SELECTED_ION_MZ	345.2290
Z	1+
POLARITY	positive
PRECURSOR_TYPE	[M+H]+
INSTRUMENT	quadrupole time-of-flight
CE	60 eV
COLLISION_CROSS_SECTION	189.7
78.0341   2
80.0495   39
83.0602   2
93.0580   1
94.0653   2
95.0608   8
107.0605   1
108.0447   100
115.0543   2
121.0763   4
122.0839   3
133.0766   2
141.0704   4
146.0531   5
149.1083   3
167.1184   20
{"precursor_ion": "C19H29N4O2+", "fragments": "167.1184 C9H15N2O+; 108.0447 C6H6NO+; 80.0495 C5H6N+", "formula": "C19H28N4O2", "groups": "secondary amine; pyridine; pyrazole", "smiles": "CC(C)Oc1ccc(CNCC2CCCOC2c2ccnn2C)cn1", "name": "{[(2R,3S)-2-(1-methyl-1H-pyrazol-5-yl)oxan-3-yl]methyl}({[6-(propan-2-yloxy)pyridin-3-yl]methyl})amine"}
